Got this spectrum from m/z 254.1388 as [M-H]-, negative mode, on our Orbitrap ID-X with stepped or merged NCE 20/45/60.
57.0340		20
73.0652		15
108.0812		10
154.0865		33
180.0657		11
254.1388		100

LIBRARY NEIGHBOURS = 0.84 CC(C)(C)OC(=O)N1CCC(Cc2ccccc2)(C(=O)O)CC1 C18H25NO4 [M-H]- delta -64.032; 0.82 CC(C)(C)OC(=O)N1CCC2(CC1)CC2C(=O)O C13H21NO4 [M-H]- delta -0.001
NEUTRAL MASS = 255.1471
FORMULA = C13H21NO4
SMILES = CC(C)(C)OC(=O)N1CC2C(C1C(=O)O)C2(C)C
